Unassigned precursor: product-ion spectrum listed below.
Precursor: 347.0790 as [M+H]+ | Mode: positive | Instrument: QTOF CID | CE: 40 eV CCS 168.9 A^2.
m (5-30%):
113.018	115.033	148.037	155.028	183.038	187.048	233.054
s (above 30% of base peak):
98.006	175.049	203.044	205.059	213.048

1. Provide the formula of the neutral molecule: C13H13F3N4O2S
2. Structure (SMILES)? n1c(C(F)(F)F)c2c(n1CC(=O)NCc1nccs1)CCOC2
3. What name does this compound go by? N-[(1,3-thiazol-2-yl)methyl]-2-[3-(trifluoromethyl)-1H,4H,6H,7H-pyrano[4,3-c]pyrazol-1-yl]acetamide
